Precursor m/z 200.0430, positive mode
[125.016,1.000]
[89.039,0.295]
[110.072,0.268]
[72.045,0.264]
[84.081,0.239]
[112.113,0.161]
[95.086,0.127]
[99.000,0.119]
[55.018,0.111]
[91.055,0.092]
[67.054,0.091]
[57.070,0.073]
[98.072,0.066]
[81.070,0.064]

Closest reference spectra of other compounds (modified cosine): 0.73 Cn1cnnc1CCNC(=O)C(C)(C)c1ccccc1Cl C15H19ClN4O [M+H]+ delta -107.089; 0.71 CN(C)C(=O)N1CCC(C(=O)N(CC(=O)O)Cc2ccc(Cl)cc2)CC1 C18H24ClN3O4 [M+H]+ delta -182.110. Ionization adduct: [M+Na]+. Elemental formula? C8H7N3O2. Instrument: Orbitrap ID-X. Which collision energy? NCE 60.
